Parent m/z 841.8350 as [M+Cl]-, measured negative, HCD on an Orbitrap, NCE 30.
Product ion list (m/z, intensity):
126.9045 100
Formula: C18H24I3N3O9
Diagnostic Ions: 126.9045 = iodide
Smiles: c1(I)c(C(=O)NCC(O)CO)c(I)c(C(=O)NCC(O)CO)c(I)c1N(CCO)C(=O)CO
Name: ioversol
